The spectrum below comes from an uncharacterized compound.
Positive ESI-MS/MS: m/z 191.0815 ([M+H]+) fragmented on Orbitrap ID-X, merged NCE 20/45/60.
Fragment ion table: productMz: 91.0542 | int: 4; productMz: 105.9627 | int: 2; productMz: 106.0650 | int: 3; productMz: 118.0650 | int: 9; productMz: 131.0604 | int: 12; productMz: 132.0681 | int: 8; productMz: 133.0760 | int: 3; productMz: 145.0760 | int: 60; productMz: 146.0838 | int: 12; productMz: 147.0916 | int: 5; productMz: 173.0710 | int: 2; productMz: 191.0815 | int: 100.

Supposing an [M+H]+ ion, M works out to 191.0815 - 1.0073 = 190.0742 Da.
We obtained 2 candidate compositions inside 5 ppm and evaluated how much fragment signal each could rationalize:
C10H10N2O2 0.0 ppm, 98%
C5H11ClN6 +4.5 ppm, 0%
m/z 145.0760 fits C9H9N2+ from C10H10N2O2 but has no sub-formula in C5H11ClN6.
Final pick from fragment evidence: C10H10N2O2, at 0.0 ppm, RDBE 7.
Assigned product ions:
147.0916 C9H11N2+, loss of carbon dioxide (CO2)
146.0838 C9H10N2+, loss of CHO2
145.0760 C9H9N2+, loss of formic acid (or H2O + CO) (CH2O2)
132.0681 C8H8N2+, loss of C2H3O2
131.0604 C8H7N2+, loss of acetic acid (C2H4O2)
Structural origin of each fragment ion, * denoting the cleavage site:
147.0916 *Cn1cnc2ccc(C)cc21
146.0838 *Cn1cnc2ccc(C)cc21
145.0760 *Cn1cnc2ccc(C)cc21
132.0681 *n1cnc2ccc(C)cc21
So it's Cc1ccc2ncn(CC(=O)O)c2c1, which fits C10H10N2O2.
